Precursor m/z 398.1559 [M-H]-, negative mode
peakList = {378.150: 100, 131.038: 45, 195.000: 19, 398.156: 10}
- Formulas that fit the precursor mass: C26H22FNO2 (-0.7 ppm), C18H26FN3O4S (+0.9 ppm), C16H29ClF2N3O2P (-5.6 ppm); 109 CHNOPSFCl formulas within 10 ppm
- Which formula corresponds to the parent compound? C18H26FN3O4S
- Double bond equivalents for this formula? 7
- Compound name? N-(5-{[2-(4-aminooxan-2-yl)piperidin-1-yl]sulfonyl}-2-fluorophenyl)acetamide
- Molecular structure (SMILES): CC(=O)Nc1cc(S(=O)(=O)N2CCCCC2C2CC(N)CCO2)ccc1F
- Instrument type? Bruker timsTOF Pro 2
- CE: 20/40/60 eV combined
- CCS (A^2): 187.4
